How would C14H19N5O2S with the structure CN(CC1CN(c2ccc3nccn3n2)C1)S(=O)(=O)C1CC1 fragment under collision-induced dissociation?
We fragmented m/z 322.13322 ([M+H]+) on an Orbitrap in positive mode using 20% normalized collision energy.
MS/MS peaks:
322.13254 Th, 100 "C14H20N5O2S+"
173.08211 Th, 12 "C9H9N4+"
147.06641 Th, 3 "C7H7N4+"
